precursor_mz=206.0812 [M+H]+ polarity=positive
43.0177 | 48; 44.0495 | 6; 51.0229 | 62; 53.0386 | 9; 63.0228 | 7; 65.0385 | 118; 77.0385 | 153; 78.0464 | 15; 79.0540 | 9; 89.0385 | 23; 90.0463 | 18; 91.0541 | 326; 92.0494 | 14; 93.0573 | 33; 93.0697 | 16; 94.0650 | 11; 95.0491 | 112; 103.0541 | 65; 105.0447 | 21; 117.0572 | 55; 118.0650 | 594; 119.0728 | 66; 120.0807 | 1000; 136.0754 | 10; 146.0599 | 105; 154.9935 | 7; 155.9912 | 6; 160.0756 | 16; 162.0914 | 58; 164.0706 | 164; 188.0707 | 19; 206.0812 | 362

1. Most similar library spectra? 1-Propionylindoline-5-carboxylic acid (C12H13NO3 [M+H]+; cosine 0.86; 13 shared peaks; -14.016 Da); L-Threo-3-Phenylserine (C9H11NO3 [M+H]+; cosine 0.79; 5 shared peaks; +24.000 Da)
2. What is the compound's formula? C11H11NO3
3. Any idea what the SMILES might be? CC(=O)N1CCc2cc(C(=O)O)ccc21
4. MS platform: Orbitrap ID-X, MSn scans merged into one pseudo-MS2
5. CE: NCE 20/30/40/60 merged
